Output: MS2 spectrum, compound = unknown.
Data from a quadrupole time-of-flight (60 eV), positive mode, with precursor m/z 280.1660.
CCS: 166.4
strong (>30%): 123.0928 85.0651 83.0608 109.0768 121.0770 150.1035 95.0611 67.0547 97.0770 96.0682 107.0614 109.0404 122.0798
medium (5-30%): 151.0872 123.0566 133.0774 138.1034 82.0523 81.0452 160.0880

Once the [M+H]+ adduct is accounted for, M = 280.1660 - 1.0073 = 279.1587 Da.
Candidates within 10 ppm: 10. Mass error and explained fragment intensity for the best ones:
C14H21N3O3 +1.5 ppm, 96%
C8H22N7O2P +5.2 ppm, 72%
C12H18FN7 -7.3 ppm, 93%
The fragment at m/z 123.0566 argues against C12H18FN7, since only C14H21N3O3 gives a fit, namely C6H7N2O+.
Consensus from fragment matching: C14H21N3O3 (+1.5 ppm error, RDBE 6).
Fragment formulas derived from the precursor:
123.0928 C7H11N2+, loss of C7H11NO3
121.0770 C7H9N2+, loss of C7H13NO3
109.0768 C6H9N2+, loss of C8H13NO3
85.0651 C5H9O+, loss of C9H13N3O2
83.0608 C4H7N2+, loss of C10H15NO3
The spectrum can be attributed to N-[(2S,3S)-2-(1-methyl-1H-imidazol-2-yl)oxolan-3-yl]oxane-2-carboxamide, C14H21N3O3, Cn1ccnc1C1OCCC1NC(=O)C1CCCCO1.
